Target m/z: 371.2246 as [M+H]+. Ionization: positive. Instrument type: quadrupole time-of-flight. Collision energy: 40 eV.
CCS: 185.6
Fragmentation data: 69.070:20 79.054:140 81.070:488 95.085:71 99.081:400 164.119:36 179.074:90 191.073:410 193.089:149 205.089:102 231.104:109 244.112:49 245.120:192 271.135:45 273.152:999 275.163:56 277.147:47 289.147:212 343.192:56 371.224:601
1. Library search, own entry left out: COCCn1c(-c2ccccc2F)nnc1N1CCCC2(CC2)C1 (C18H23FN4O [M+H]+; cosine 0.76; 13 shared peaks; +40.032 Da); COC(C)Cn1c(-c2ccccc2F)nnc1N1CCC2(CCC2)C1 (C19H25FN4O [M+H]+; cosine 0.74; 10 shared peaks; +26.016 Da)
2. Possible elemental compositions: C21H27FN4O (+1.2 ppm), C22H36Cl2 (-5.6 ppm), C11H31ClN10S (+8.3 ppm); 47 CHNOPSFCl formulas within 10 ppm
3. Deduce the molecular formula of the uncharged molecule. C21H27FN4O
4. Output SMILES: N1(c2nnc(-c3ccccc3F)n2CC2CCCCO2)CCCC2(CC2)C1
